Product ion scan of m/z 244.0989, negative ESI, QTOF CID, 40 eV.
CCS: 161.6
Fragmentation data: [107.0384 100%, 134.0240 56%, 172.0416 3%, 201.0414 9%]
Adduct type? [M-H]-. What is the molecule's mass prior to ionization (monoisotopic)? 245.1052. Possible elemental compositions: C14H15NO3 (+4.0 ppm), C12H17F2NS (+4.9 ppm), C8H16N5O2P (+8.2 ppm); 12 CHNOPSFCl formulas within 10 ppm. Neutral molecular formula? C14H15NO3. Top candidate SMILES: CC(C)Oc1ccc(NC(=O)c2ccoc2)cc1.
